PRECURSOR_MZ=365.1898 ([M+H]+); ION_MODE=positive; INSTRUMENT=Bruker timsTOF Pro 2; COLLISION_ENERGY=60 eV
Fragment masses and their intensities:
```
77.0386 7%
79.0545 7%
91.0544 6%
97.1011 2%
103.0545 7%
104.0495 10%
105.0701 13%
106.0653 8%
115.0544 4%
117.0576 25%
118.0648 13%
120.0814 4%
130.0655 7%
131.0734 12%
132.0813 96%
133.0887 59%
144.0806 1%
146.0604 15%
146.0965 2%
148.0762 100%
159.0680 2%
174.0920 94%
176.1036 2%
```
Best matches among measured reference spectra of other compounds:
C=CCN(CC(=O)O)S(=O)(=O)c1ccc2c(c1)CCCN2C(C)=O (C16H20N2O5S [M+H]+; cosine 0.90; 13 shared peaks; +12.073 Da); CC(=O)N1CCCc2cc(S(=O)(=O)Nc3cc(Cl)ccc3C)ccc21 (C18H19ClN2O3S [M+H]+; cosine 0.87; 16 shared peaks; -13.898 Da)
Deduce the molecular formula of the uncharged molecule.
C19H28N2O3S
Top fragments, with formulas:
174.0920 C11H12NO+; 148.0762 C9H10NO+; 146.0604 C9H8NO+; 133.0887 C9H11N+; 132.0813 C9H10N+; 118.0648 C8H8N+; 117.0576 C8H7N+; 105.0701 C8H9+
From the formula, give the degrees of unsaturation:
7
Best-matching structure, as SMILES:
CC(=O)N1CCCc2cc(S(=O)(=O)N(C)C3CCC(C)CC3)ccc21
